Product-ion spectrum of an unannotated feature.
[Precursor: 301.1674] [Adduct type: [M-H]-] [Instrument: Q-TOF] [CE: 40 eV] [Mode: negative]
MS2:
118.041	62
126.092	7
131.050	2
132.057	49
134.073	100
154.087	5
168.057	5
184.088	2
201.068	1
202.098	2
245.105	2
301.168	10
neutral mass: 302.1743
precursor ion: C16H21N4O2-
fragments: 154.087 C8H12NO2-, 134.073 C7H8N3-, 132.057 C7H6N3-, 126.092 C7H12NO-, 118.041 C6H4N3-
formula: C16H22N4O2
rdbe: 8
groups: amide, lactam
smiles: CC(C)(C)N1CC(C(=O)Nc2nccnc2C2CC2)CC1=O
name: 1-tert-butyl-N-(3-cyclopropylpyrazin-2-yl)-5-oxopyrrolidine-3-carboxamide
